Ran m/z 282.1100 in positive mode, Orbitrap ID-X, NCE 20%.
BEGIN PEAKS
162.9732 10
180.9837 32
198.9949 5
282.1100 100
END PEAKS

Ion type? [M+Na]+
State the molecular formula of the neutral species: C15H17NO3
